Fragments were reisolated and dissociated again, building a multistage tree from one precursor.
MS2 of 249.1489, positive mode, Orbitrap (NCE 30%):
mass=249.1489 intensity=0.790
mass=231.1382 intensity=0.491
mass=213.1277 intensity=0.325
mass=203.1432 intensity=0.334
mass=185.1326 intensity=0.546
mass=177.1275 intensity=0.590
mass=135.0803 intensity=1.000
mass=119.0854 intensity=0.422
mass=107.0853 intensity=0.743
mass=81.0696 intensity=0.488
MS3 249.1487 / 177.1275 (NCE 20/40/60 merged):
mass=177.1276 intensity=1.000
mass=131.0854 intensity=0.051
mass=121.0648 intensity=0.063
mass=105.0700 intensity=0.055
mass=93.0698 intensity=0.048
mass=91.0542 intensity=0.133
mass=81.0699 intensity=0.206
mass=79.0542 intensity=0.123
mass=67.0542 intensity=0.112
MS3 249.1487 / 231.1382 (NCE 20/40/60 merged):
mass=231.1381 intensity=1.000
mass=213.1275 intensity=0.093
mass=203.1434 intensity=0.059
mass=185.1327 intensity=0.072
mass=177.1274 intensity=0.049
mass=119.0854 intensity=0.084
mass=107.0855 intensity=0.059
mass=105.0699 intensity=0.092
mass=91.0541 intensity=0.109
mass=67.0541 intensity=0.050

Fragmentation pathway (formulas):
C15H21O3+, minus C3H4O2 gives C12H17O+
C15H21O3+, minus H2O gives C15H19O2+
What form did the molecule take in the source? [M+H]+. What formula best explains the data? C15H20O3. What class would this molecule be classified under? Sesquiterpenoids. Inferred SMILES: C=C(C(=O)O)C1CCC(C)C2CC(=O)C(C)=C2C1. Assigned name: Rupestonic acid. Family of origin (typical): Asteraceae.
